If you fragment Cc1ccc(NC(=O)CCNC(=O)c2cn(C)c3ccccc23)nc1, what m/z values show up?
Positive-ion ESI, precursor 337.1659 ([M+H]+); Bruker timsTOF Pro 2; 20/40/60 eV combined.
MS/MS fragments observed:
(158.061 100)
(130.065 14)
(229.098 10)
(103.055 6)
(163.087 6)
(337.166 5)
(109.076 3)
(77.039 2)
CCS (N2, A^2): 185.3
